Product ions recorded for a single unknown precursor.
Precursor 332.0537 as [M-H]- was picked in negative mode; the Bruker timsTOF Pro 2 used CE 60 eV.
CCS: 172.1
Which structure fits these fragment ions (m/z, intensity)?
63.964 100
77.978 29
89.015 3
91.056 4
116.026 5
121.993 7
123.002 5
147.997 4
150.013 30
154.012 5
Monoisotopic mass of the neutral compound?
333.0606
Identify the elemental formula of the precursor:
C15H14N3O2S2-
Annotated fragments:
150.013 C6H4N3S-; 147.997 C6H2N3S-; 91.056 C7H7-; 77.978 CH2O2S-; 63.964 O2S-
m/z 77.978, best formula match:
CH2O2S-
If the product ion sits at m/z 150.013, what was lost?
C9H10O2S
Neutral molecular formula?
C15H15N3O2S2
IHD?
10
Which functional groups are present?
aniline nitrogen; benzene ring; thiophene; pyrimidine
Common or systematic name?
N-(2-phenylmethanesulfonylethyl)thieno[2,3-d]pyrimidin-4-amine
Give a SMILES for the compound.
O=S(=O)(CCNc1ncnc2sccc12)Cc1ccccc1
